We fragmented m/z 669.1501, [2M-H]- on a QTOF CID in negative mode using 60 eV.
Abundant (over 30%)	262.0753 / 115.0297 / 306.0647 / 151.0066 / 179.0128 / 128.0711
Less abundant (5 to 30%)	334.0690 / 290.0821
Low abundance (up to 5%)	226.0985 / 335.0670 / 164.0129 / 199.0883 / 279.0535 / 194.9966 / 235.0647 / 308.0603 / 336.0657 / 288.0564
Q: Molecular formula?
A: C14H14ClN5O3
Q: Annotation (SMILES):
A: O=C(O)C1CCCN(C(=O)c2ccc(-n3cnnn3)cc2Cl)C1
